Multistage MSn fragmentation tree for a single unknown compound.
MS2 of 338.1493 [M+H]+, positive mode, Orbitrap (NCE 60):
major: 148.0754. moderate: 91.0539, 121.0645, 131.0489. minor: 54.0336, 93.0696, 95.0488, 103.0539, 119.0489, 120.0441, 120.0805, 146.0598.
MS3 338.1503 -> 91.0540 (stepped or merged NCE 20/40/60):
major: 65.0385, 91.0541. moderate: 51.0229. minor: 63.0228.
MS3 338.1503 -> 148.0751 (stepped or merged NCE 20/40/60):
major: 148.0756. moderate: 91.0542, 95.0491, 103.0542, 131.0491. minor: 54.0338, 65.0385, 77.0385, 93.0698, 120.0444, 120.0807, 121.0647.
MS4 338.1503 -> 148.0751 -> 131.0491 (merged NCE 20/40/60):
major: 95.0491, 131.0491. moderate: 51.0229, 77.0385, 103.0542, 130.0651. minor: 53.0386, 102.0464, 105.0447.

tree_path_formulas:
C19H20N3O3+ -(C12H13N3O3)-> C7H7+
C19H20N3O3+ -(C10H10N2O2)-> C9H10NO+ -(H3N)-> C9H7O+
Formula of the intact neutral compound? C19H19N3O3
Give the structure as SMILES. c1(OC)cc(-c2noc(C3NCCOc4ccccc43)n2)ccc1C
